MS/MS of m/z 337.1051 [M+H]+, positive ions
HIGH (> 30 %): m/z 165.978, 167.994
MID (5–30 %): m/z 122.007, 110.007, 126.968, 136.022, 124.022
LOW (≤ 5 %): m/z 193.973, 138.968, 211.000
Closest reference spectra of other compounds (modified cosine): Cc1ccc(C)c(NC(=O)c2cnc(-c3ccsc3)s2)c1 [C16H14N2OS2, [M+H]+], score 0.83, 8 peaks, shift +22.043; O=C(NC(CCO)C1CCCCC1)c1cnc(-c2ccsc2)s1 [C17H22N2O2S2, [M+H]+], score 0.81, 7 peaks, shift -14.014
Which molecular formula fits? C16H20N2O2S2
Precursor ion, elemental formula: C16H21N2O2S2+
Top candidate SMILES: c1cscc1-c1ncc(C(=O)NCC2(CCOC)CCC2)s1
Instrument: Bruker timsTOF Pro 2
Energy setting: 60 eV
Collision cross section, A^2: 182.2
